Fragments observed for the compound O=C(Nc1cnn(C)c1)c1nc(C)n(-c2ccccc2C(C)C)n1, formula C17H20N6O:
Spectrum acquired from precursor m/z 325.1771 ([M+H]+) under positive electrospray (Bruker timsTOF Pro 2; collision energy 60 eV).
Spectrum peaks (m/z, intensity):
(77.039,0.15) C6H5+
(91.054,1.00) C7H7+
(115.054,0.20)
(117.056,0.23)
(118.064,0.19)
(119.062,0.19)
(158.092,0.25)
